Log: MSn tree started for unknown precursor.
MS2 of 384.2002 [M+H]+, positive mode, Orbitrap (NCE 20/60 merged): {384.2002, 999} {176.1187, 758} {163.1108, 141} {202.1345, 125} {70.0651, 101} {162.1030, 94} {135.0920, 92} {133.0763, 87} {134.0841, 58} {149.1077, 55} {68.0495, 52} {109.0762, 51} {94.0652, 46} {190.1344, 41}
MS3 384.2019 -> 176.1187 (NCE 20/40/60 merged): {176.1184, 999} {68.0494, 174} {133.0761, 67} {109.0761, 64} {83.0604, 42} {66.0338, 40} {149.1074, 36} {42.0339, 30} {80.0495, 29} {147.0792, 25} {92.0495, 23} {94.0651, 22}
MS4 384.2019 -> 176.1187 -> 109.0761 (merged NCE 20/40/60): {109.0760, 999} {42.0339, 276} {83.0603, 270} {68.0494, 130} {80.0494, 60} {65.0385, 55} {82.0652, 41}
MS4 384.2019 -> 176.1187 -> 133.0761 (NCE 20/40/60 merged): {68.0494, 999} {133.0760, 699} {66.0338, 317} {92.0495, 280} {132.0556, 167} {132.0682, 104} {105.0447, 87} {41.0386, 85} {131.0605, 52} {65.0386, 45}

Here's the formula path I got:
C18H25F3N5O+ -(C8H11F3N2O)-> C10H14N3+ -(C4H5N)-> C6H9N2+
C18H25F3N5O+ -(C8H11F3N2O)-> C10H14N3+ -(C2H5N)-> C8H9N2+
{"formula": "C18H24F3N5O", "smiles": "N1(CC(F)(F)F)CCC(N2CCN(c3cc(C)nc(C4CC4)n3)CC2)C1=O"}
